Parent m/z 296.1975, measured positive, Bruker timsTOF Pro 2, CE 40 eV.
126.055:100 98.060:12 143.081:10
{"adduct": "[M+H]+", "candidate_formulas": "C8H25N9OS (-0.2 ppm), C15H25N3O3 (+2.1 ppm), C13H30NO4P (-3.5 ppm), C9H26N7O2P (+5.6 ppm), C15H25F4N (-7.1 ppm); 13 CHNOPSFCl formulas within 10 ppm", "formula": "C15H25N3O3", "precursor_ion": "C15H26N3O3+", "fragments": "143.081 C6H11N2O2+, 126.055 C6H8NO2+, 98.060 C5H8NO+", "smiles": "CC1CCCC(NC(=O)NCCN2C(=O)CCC2=O)CC1"}
